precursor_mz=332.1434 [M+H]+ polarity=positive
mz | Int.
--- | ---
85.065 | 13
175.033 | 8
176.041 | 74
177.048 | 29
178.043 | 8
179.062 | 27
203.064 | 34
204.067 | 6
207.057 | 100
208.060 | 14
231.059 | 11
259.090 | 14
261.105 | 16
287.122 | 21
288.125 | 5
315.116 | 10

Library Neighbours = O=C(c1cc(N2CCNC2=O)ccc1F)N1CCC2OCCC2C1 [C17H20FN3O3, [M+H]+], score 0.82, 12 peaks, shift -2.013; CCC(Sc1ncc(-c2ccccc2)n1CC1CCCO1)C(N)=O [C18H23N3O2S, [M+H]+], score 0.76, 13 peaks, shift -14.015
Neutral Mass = 331.1354
Formula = C17H21N3O2S
Fragments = 203.064 C11H11N2S+, 179.062 C12H7N2+, 176.041 C9H8N2S+
Smiles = c1(-c2ccccc2)cnc(SC(C)C(N)=O)n1CC1CCCO1
Instrument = Bruker timsTOF Pro 2
Collision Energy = 40 eV
Ccs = 175.7
